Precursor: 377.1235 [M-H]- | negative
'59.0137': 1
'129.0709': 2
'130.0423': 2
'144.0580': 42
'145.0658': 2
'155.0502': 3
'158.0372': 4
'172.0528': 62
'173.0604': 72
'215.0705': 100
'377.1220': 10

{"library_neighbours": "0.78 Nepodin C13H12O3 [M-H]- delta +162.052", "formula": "C19H22O8", "precursor_ion": "C19H21O8-", "class": "Organooxygen compounds / Carbohydrates and carbohydrate conjugates", "smiles": "CC(=O)c1c(C)cc2cccc(O)c2c1OC1OC(CO)C(O)C(O)C1O", "name": "Ethanone, 1-[1-(beta-D-glucopyranosyloxy)-8-hydroxy-3-methyl-2-naphthalenyl]-", "instrument": "Orbitrap ID-X, MSn scans merged into one pseudo-MS2", "collision_energy": "stepped or merged NCE 15/20/40/60"}
